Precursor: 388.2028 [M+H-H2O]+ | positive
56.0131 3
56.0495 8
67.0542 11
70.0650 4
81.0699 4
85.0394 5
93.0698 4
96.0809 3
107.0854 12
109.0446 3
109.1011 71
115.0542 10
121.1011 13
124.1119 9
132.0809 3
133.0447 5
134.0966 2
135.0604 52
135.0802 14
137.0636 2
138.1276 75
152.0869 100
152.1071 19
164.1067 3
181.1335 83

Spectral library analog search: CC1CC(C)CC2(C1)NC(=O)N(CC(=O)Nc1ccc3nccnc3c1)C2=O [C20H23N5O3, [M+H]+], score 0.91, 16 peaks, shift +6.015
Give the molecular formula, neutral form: C21H28FN3O4
Label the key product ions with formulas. 181.1335 C10H17N2O+; 152.1071 C9H14NO+; 152.0869 C9H11FN+; 138.1276 C9H16N+; 135.0802 C9H11O+; 135.0604 C9H8F+; 121.1011 C9H13+; 109.1011 C8H13+
Tentative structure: C12(CC(C)CC(C)C1)NC(=O)N(CC(=O)NC(C)C(O)c1ccc(F)cc1)C2=O
MS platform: Orbitrap ID-X
Energy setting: NCE 60
